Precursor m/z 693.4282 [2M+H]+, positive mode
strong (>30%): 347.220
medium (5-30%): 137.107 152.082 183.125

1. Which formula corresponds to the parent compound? C17H26N6O2
2. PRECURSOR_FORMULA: C34H53N12O4+
3. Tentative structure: n1cn[nH]c1C1CCOC1CN(C)C(=O)Cc1c(C)nn(CC)c1C
4. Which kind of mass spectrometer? Bruker timsTOF Pro 2
5. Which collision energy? stepped 20/40/60 eV
6. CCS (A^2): 266.0
